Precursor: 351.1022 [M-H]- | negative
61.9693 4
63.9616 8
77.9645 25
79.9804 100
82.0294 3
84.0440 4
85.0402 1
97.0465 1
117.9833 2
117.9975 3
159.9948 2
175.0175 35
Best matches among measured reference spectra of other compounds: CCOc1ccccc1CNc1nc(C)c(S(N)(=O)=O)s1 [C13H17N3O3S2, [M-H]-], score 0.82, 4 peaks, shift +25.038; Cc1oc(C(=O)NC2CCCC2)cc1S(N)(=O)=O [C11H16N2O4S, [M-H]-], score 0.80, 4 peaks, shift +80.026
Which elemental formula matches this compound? C16H20N2O5S
Peak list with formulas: 175.0175 C5H7N2O3S-; 79.9804 H2NO2S-; 77.9645 NO2S-
Annotation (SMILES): Cc1ccc(CC(CNS(=O)(=O)c2c(C)noc2C)C(=O)O)cc1
Instrument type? Bruker timsTOF Pro 2
Collision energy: 60 eV
CCS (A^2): 189.3
